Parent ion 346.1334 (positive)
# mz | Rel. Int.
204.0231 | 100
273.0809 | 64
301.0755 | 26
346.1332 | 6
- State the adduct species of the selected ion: [M+H]+
- Molecular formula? C16H19N5O2S
- Major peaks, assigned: 301.0755 C14H13N4O2S+; 273.0809 C13H13N4OS+; 204.0231 C9H6N3OS+
- Write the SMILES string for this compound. Cc1nc(-c2ncccn2)sc1C(=O)N1CCCC1C(=O)N(C)C
- Proposed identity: N,N-dimethyl-1-[4-methyl-2-(pyrimidin-2-yl)-1,3-thiazole-5-carbonyl]pyrrolidine-2-carboxamide
- Instrument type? Bruker timsTOF Pro 2
- Which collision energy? 20 eV
- CCS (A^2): 180.7
